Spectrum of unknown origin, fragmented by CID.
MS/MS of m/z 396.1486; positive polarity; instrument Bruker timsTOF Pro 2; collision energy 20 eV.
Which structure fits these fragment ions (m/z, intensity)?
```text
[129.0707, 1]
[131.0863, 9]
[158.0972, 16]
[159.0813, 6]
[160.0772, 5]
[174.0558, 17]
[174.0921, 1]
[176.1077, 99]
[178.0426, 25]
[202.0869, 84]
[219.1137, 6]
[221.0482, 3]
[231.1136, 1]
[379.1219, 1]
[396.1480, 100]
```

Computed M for [M+H]+: 396.1486 - 1.0073 = 395.1413
formula_candidates=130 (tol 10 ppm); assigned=C22H22ClN3O2; error=+3.2 ppm; rdbe=13
Product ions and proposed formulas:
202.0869 C12H12NO2+, loss of C10H11ClN2
178.0426 C10H9ClN+, loss of C12H14N2O2
176.1077 C11H14NO+, loss of C11H9ClN2O
174.0558 C10H8NO2+, loss of C12H15ClN2
158.0972 C11H12N+, loss of C11H11ClN2O2
Parts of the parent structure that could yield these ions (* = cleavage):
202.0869 *C(=O)N1CCC2(C1)OCc1ccccc12
178.0426 *CCc1c[nH]c2cc(Cl)ccc12
176.1077 *N1CCC2(C1)OCc1ccccc12
Pretty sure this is O=C(NCCc1c[nH]c2cc(Cl)ccc12)N1CCC2(C1)OCc1ccccc12 - formula checks out as C22H22ClN3O2.
Heads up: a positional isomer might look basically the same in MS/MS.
